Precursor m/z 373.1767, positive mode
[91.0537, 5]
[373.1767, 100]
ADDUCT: [M+H]+
CANDIDATE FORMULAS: C21H20N6O (-1.2 ppm), C13H22ClFN10 (-1.9 ppm), C23H29ClS (+4.2 ppm); 39 CHNOPSFCl formulas within 5 ppm
FORMULA: C21H20N6O
DIAGNOSTIC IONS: 91.0537 = benzyl/tropylium
RDBE: 15
SMILES: Cc1c(C(=O)NCc2ccc(-n3ccnc3)nc2)cnn1Cc1ccccc1
INSTRUMENT: Orbitrap ID-X
COLLISION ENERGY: NCE 20%
